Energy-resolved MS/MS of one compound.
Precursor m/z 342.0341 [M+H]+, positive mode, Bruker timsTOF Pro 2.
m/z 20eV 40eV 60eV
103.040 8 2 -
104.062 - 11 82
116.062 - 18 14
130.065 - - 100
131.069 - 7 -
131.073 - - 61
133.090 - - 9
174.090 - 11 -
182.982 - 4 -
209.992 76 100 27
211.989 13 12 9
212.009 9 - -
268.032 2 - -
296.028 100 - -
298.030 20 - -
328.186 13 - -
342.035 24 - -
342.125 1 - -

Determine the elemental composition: C14H16BrNO4
Structure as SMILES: COC(C)(C(=O)O)C(=O)N1CCc2c(Br)cccc2C1
